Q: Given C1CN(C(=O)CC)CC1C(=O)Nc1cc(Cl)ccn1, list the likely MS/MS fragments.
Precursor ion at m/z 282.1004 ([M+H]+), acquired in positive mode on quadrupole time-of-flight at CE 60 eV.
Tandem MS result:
- 69.0334 <124> <C4H5O+>
- 70.0656 <391> <C4H8N+>
- 76.0184 <165> <C5H2N+>
- 80.0496 <79> <C5H6N+>
- 93.0448 <55> <C5H5N2+>
- 98.0606 <987> <C5H8NO+>
- 111.9956 <999> <C5H3ClN+>
- 129.0221 <829> <C5H6ClN2+>
- 141.0214 <137> <C6H6ClN2+>
- 155.0014 <119> <C6H4ClN2O+>
